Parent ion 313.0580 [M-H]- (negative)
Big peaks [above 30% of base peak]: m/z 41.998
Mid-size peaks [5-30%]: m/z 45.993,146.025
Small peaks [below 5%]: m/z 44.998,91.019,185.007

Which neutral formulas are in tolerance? C13H18Cl2F2O2 (+0.3 ppm), C14H10N4O5 (+0.5 ppm), C9H11ClN8O3 (+3.2 ppm); 37 CHNOPSFCl formulas within 5 ppm
Q: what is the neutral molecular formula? C14H10N4O5
Class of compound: Azolidines / Imidazolidines
Annotation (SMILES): c1cc(-c2ccc([N+](=O)[O-])cc2)oc1C=NN1CC(=O)NC1=O
Which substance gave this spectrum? dantrolene
Instrument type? Orbitrap ID-X
Collision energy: 60% (normalized)
